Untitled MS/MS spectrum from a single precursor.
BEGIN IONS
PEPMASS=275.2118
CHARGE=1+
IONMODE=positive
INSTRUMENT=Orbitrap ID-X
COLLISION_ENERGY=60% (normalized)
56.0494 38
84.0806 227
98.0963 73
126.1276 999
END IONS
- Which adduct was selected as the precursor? [M+H]+
- Assigned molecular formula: C17H26N2O
- Structure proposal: CCCN1CCCCC1C(=O)Nc1c(C)cccc1C
- Identify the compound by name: Ropivacaine
